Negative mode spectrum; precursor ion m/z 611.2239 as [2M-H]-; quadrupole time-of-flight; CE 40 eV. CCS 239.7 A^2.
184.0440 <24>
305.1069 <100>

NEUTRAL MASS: 306.1153
FORMULA: C12H12F2N8
PRECURSOR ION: C24H23F4N16-
SMILES: c1nc2nc(C(F)F)cc(N3CC(c4n[nH]c(C)n4)C3)n2n1
NAME: 3-{1-[5-(difluoromethyl)-[1,2,4]triazolo[1,5-a]pyrimidin-7-yl]azetidin-3-yl}-5-methyl-1H-1,2,4-triazole
